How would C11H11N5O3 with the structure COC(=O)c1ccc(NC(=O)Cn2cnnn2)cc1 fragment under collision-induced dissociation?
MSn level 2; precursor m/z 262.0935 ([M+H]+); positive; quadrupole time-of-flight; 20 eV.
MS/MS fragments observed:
(120.0526 | 15)
(132.0457 | 17) C8H6NO+
(145.0388 | 25)
(164.0715 | 19) C9H10NO2+
(177.0664 | 100)
(202.0609 | 38)
(206.0956 | 54)
